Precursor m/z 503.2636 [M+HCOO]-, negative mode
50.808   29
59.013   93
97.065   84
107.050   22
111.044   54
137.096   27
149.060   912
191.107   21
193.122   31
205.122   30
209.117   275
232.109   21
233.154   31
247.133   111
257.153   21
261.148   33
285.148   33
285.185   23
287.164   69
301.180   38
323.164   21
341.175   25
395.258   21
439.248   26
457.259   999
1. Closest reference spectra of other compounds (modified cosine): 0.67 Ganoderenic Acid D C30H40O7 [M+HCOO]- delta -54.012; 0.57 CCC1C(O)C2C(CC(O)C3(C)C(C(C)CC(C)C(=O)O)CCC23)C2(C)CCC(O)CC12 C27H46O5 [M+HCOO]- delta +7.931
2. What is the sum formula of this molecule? C27H38O6
3. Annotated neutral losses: CH2O2 (formic acid from the adduct) to 457.259
4. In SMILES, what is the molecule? CC(CCC(=O)O)C1CC(=O)C2(C)C3=C(C(=O)CC12C)C1(C)CCC(=O)C(C)(C)C1CC3O
5. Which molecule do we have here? lucidenic acid A
6. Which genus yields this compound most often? Ganoderma
7. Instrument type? Orbitrap ID-X
8. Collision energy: NCE 15/20/60 merged
